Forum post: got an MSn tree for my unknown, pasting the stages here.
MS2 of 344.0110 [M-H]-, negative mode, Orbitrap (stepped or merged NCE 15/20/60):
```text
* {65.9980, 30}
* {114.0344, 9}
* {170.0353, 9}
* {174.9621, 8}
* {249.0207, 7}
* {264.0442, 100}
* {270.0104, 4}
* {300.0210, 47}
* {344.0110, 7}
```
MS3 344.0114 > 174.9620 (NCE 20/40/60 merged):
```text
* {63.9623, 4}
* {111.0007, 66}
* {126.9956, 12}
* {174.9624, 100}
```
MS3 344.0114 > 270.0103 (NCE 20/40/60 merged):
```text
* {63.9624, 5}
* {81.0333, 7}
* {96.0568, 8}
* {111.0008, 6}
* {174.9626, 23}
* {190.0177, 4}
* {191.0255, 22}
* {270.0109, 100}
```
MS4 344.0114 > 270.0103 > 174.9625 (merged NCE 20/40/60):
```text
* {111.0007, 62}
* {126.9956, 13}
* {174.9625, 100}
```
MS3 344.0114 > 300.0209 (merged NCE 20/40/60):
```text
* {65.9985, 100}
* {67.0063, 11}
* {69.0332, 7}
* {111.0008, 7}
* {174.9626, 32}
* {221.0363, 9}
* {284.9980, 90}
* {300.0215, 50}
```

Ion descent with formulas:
C12H11ClN3O5S- -(C6H7N3O3)-> C6H4ClO2S-
C12H11ClN3O5S- -(C2H2O3)-> C10H9ClN3O2S- -(C4H5N3)-> C6H4ClO2S-
C12H11ClN3O5S- -(CO2)-> C11H11ClN3O3S-
Formula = C12H12ClN3O5S
Name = 2-chloro-4-[(5-methoxy-1-methyl-1H-pyrazol-3-yl)sulfamoyl]benzoic acid
Smiles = COc1cc(NS(=O)(=O)c2ccc(C(=O)O)c(Cl)c2)nn1C
